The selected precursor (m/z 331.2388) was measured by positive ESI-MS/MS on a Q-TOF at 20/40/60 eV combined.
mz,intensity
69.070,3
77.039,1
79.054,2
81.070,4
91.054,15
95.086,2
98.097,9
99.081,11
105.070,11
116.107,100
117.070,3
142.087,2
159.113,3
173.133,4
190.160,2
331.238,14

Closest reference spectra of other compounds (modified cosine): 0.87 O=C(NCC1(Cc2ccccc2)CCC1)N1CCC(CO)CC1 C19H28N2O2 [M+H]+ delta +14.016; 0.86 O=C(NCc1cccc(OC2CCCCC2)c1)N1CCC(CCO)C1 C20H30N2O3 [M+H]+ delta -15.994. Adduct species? [M+H]+. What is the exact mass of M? 330.2307. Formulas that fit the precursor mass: C17H31FN2O3 (-1.1 ppm), C20H30N2O2 (+2.4 ppm), C18H35O3P (-2.6 ppm), C13H27FN8O (+7.1 ppm); 14 CHNOPSFCl formulas within 10 ppm. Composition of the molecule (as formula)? C20H30N2O2. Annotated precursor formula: C20H31N2O2+. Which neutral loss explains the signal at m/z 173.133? C7H14N2O2. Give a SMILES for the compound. CC(NC(=O)NCCC1CCOC1)C1(c2ccccc2)CCCC1.
